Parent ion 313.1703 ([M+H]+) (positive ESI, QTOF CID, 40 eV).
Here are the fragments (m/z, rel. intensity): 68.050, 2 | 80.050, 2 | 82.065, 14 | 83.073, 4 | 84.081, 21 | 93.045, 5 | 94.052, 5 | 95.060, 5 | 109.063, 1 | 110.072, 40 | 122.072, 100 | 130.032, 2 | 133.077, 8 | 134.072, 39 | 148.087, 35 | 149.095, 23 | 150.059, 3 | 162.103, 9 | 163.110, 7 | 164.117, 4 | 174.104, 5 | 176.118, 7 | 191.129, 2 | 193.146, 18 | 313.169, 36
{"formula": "C14H24N4O2S", "smiles": "CCCCS(=O)(=O)N1CCC(CNc2nccc(C)n2)C1"}
